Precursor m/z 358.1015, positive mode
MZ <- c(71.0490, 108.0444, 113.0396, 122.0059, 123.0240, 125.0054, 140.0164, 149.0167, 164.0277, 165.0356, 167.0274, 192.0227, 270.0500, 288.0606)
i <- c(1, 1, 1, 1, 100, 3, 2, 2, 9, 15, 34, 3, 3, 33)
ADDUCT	[M+H]+
NEUTRAL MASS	357.0947
CANDIDATE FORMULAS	C18H16FN3O2S (-1.4 ppm), C13H16F5N3OS (+2.2 ppm), C13H25ClNO4PS (+3.3 ppm); 52 CHNOPSFCl formulas within 5 ppm
FORMULA	C18H16FN3O2S
FRAGMENTS	288.0606 C14H11FN3OS+, 270.0500 C14H9FN3S+, 192.0227 C8H6N3OS+, 164.0277 C7H6N3S+, 123.0240 C7H4FO+
GROUPS	amide, benzene ring, thiazole, aryl fluoride
SMILES	CCCC(=O)Nc1nc2ccc(NC(=O)c3ccccc3F)cc2s1
INSTRUMENT	Orbitrap ID-X
COLLISION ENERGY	60% (normalized)
